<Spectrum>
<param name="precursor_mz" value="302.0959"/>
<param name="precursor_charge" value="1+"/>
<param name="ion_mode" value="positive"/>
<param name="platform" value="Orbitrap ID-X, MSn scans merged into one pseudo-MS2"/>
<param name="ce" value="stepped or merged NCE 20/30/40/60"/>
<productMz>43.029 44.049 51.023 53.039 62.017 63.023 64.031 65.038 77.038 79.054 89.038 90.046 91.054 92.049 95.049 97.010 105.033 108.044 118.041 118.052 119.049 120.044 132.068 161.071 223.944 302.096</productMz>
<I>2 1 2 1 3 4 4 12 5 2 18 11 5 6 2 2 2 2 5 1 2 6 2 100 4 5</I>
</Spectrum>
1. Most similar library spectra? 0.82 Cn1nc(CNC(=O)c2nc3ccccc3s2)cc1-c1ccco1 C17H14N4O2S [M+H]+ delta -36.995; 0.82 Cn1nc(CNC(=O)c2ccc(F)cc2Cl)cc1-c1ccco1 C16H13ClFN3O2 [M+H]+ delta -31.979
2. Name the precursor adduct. [M+H]+
3. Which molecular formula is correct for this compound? C15H15N3O2S
4. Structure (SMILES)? Cn1nc(CNC(=O)Cc2cccs2)cc1-c1ccco1
